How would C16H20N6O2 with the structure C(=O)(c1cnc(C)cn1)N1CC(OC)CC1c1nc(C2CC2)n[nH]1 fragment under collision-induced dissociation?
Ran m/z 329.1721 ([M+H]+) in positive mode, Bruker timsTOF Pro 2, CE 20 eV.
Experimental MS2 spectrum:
- LARGE (> 30 %): 160.0873 [C9H10N3+] / 194.0929 [C9H12N3O2+] / 297.1462 [C15H17N6O+] / 329.1726 [C16H21N6O2+]
- MEDIUM (5–30 %): 121.0396 [C6H5N2O+] / 176.0821 [C9H10N3O+]
- SMALL (≤ 5 %): 136.0864 [C7H10N3+] / 138.0660 [C6H8N3O+]
CCS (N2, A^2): 181.6
